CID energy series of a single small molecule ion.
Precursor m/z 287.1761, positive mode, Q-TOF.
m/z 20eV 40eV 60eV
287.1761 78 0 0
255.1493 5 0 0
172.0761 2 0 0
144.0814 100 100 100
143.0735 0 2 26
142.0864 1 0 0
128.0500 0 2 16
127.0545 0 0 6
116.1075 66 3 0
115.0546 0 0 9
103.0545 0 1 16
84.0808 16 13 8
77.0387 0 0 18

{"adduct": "[M+H]+", "fragments": "144.0814 C10H10N+, 143.0735 C10H9N+, 128.0500 C9H6N+, 116.1075 C6H14NO+, 84.0808 C5H10N+, 77.0387 C6H5+", "formula": "C17H22N2O2", "smiles": "COC1CCCN(C(=O)Cc2cn(C)c3ccccc23)C1"}
